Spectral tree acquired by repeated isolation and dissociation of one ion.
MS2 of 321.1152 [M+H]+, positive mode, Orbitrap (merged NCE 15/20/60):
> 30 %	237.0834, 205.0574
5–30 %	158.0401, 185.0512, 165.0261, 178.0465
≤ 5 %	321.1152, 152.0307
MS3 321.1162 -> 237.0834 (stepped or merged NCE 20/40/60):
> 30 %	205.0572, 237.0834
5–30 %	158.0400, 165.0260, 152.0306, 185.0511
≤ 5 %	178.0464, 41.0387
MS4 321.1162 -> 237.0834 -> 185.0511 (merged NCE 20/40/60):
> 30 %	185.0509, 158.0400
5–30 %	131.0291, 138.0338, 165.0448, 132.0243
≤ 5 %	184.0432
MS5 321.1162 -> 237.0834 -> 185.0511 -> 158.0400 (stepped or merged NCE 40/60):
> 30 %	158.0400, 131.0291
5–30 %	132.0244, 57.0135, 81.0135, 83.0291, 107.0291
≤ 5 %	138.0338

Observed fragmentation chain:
C15H15F2N4O2+ -(C3H4N2O)-> C12H11F2N2O+ -(CH5FO)-> C11H6FN2+ -(CHN)-> C10H5FN+
1. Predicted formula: C15H14F2N4O2
2. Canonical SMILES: COC1CC(c2nnc(C)o2)N(c2c(F)cc(C#N)cc2F)C1
